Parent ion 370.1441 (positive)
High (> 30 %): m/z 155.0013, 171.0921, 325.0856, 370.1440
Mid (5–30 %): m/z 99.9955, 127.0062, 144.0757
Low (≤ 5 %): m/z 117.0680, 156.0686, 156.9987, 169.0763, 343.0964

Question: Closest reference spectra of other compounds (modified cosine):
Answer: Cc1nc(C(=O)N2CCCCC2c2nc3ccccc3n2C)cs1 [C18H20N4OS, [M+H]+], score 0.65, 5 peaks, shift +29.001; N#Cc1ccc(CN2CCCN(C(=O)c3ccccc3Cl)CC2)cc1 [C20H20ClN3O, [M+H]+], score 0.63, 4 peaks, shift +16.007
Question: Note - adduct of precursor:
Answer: [M+H]+
Question: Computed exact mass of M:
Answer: 369.1356
Question: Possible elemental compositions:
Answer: C11H18F3N7O4 (-1.1 ppm), C13H22ClF2N5O3 (-3.0 ppm), C19H20ClN5O (+3.2 ppm), C11H21ClF5N5O (+3.6 ppm), C12H25FN5O3PS (-8.5 ppm); 84 CHNOPSFCl formulas within 10 ppm
Question: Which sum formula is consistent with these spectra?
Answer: C19H20ClN5O
Question: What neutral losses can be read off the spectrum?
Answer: C2H7N (dimethylamine or ethylamine) to 325.0856
Question: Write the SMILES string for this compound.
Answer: CC(Nc1ncc(C(=O)N(C)C)cc1Cl)c1cccc(-n2ccnc2)c1
Question: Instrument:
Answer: Bruker timsTOF Pro 2
Question: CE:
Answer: 20/40/60 eV combined
Question: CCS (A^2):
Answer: 183.3
